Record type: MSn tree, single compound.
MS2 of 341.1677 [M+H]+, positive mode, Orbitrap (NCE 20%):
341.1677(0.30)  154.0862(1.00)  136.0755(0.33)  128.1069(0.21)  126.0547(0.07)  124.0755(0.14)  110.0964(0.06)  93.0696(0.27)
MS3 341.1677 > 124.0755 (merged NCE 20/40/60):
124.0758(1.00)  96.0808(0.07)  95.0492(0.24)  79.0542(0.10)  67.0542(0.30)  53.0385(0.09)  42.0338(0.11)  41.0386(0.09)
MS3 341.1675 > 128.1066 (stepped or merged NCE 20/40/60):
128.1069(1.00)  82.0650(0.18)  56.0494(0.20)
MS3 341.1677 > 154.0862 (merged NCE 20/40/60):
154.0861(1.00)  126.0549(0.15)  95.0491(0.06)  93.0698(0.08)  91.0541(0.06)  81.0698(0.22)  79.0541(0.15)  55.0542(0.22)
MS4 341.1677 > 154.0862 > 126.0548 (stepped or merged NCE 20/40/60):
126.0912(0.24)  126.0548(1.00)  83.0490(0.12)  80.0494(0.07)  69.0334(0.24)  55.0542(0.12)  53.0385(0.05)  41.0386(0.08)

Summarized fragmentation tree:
C17H23F2N2O3+ -(C10H13F2NO2)-> C7H10NO+
C17H23F2N2O3+ -(C10H9F2NO2)-> C7H14NO+
C17H23F2N2O3+ -(C9H11F2NO)-> C8H12NO2+ -(C2H4)-> C6H8NO2+
1. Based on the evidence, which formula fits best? C17H22F2N2O3
2. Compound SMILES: CC(COc1ccc(F)cc1F)NC(=O)N1CCC2(CCO2)CC1
